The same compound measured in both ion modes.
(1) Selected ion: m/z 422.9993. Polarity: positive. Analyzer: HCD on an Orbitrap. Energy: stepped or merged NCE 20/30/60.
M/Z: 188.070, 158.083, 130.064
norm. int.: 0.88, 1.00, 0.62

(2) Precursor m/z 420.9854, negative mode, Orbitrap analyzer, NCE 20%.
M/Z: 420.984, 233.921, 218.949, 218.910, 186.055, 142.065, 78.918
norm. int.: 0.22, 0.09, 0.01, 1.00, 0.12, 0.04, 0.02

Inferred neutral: 421.9920 from 422.9993 as [M+H]+; 421.9927 from 420.9854 as [M-H]-
formula: C17H15BrN2O4S
fragments: from the [M-H]- precursor, 218.910 C6H4BrO2S-; 186.055 C11H8NO2-; 142.065 C10H8N-
smiles: O=C(O)C(Cc1c[nH]c2ccccc12)NS(=O)(=O)c1ccc(Br)cc1
